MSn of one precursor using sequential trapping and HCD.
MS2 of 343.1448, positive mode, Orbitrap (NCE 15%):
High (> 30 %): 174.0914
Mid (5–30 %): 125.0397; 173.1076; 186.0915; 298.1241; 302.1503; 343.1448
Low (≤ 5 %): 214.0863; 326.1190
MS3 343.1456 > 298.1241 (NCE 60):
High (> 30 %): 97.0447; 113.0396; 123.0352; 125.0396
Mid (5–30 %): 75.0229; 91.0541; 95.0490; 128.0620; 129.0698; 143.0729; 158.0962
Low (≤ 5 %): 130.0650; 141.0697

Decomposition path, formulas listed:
C19H20FN2O3+ -(CH3NO)-> C18H17FNO2+
Adduct: [M+H]+
Formula: C19H19FN2O3
Smiles: O=C(COc1ccc(F)cc1)NC1CCC(=O)NC1c1ccccc1
